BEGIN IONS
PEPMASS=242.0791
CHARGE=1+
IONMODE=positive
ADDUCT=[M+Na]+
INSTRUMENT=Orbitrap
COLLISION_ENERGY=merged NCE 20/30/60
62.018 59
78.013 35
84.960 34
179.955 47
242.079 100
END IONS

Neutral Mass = 219.0895
Candidate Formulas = C12H13NO3 (+1.5 ppm), C10H15F2NS (+2.5 ppm), C9H14FNO4 (-3.7 ppm)
Formula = C12H13NO3
